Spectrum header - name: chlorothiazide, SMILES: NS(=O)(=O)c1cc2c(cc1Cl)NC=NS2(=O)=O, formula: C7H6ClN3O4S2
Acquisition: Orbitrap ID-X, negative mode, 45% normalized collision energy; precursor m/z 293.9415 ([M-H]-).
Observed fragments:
293.9406, 47 "C7H5ClN3O4S2-" / 229.9549, 3 / 214.9680, 34 "C7H4ClN2O2S-" / 213.9601, 100 "C7H3ClN2O2S-" / 182.9863, 4 / 181.9785, 2 / 154.9774, 2 / 151.0064, 2 "C7H4ClN2-" / 119.0009, 3 / 118.0170, 4
